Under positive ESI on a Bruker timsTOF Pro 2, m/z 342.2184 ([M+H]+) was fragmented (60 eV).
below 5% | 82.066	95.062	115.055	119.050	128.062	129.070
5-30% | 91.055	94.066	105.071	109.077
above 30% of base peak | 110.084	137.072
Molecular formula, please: C20H27N3O2. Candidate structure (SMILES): Cc1ccccc1C1(CNC(=O)c2c(C)nn(C)c2C)CCOCC1.
